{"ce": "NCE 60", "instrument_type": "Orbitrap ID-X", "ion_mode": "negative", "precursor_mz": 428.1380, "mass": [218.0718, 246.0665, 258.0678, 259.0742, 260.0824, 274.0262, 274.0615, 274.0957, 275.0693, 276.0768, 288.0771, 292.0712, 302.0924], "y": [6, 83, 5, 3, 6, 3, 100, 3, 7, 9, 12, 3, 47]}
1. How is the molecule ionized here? [M+Cl]-
2. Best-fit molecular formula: C22H23N3O4
3. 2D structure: C#Cc1cccc(Nc2ncnc3cc(OCCOC)c(OCCOC)cc23)c1
4. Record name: Erlotinib
